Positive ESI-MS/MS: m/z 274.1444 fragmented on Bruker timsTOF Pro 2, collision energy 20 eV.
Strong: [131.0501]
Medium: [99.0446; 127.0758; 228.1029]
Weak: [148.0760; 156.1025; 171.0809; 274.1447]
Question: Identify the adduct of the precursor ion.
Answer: [M+H]+
Question: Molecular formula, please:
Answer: C16H19NO3
Question: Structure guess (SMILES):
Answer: CCOC1CC(C(=O)NCc2coc3ccccc23)C1
